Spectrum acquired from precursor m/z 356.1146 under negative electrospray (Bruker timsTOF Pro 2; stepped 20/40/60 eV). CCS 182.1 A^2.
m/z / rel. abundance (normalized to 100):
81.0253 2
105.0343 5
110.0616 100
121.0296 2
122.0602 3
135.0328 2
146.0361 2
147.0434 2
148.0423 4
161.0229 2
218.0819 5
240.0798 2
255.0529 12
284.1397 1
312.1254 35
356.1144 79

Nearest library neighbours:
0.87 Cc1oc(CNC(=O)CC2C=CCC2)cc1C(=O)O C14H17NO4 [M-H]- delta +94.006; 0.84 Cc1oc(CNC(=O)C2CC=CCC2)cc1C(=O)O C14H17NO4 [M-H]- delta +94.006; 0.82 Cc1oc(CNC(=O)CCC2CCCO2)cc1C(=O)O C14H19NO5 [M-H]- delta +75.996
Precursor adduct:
[M-H]-
Suggest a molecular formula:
C19H19NO6
What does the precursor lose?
CO2 (carbon dioxide) to 312.1254
Resolved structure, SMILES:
Cc1oc(CNC(=O)C2CC2c2ccc3c(c2)OCCO3)cc1C(=O)O
